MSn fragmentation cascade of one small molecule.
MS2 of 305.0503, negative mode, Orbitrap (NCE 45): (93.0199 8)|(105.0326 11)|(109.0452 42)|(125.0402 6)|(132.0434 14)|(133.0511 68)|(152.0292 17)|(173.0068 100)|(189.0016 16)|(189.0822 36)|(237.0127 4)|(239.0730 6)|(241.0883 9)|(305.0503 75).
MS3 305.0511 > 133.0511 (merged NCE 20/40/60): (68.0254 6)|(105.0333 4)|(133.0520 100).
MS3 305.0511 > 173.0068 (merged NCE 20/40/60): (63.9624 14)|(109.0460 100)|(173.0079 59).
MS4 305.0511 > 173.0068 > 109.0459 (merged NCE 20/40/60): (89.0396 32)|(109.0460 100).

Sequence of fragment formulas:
C13H10FN4O2S- -(C7H5FO2S)-> C6H5N4-
Adduct	[M-H]-
Formula	C13H11FN4O2S
Smiles	Cc1cc(S(=O)(=O)Nc2cccn3cnnc23)ccc1F
Name	4-FLUORO-3-METHYL-N-{[1,2,4]TRIAZOLO[4,3-A]PYRIDIN-8-YL}BENZENE-1-SULFONAMIDE
